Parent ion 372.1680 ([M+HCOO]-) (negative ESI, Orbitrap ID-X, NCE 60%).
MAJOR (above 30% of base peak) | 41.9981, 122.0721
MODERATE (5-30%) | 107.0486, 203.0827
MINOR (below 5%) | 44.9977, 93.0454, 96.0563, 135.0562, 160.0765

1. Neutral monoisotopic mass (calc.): 327.1695
2. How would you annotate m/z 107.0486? C5H5N3-
3. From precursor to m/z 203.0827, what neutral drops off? C7H11N3O2
4. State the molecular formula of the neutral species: C17H21N5O2
5. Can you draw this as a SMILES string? CC(NC(=O)c1ccc2c(c1)CCN2C(C)=O)c1n[nH]c(CC)n1
